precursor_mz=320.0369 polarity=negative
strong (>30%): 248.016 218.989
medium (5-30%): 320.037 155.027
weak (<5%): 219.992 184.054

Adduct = [M-H]-
Candidate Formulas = C12H16ClNO5S (+1.3 ppm), C11H16NO6PS (+1.8 ppm), C8H6F3N7O4 (+2.6 ppm); 83 CHNOPSFCl formulas within 10 ppm
Formula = C12H16ClNO5S
Name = 2-[N-methyl-3-chloro-5-(methoxymethyl)benzenesulfonamido]propanoic acid
Smiles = COCc1cc(Cl)cc(S(=O)(=O)N(C)C(C)C(=O)O)c1
Instrument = Bruker timsTOF Pro 2
Collision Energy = stepped 20/40/60 eV
Ccs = 167.2
